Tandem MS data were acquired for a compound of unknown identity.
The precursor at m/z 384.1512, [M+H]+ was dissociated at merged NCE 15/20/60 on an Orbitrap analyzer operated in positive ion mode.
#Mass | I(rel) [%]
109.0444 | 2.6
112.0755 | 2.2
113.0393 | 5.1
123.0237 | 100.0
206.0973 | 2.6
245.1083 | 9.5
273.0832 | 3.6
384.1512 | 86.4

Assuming [M+H]+, what neutral mass results? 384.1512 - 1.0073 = 383.1439 Da.
51 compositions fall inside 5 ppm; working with C21H19F2N3O2 (-1.6 ppm; RDBE 13).
Formulas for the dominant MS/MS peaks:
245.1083 C14H14FN2O+, loss of C7H6FNO
123.0237 C7H4FO+, loss of C14H16FN3O
Substructures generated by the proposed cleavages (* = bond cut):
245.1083 *CCCC(C*)c1nnc(Cc2ccc(F)cc2)o1
123.0237 *C(=O)c1ccc(F)cc1
Pretty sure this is c1(C(=O)N2CCCC(c3nnc(Cc4ccc(F)cc4)o3)C2)ccc(F)cc1 - formula checks out as C21H19F2N3O2.
